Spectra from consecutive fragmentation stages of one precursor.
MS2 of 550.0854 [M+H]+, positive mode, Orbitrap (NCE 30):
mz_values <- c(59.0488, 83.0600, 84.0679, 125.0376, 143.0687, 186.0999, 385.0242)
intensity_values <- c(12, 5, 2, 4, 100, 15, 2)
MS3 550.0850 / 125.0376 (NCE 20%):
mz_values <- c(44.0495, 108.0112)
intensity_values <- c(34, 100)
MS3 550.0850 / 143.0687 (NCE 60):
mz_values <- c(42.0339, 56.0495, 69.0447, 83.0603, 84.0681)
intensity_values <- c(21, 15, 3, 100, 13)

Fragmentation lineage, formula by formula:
C21H23ClF2N3O8S+, minus C16H14ClF2O6S gives C5H9N3O2+
formula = C21H22ClF2N3O8S
smiles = O=S(=O)(c1cc(F)c(Oc2ccc(Cl)cc2)c(F)c1)N1CCN(C(=O)OCCOC)CC1C(=O)NO
